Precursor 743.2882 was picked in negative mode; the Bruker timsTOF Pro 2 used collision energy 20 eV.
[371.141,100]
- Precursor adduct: [2M-H]-
- So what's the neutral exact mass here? 372.1485
- Elemental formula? C20H21FN2O4
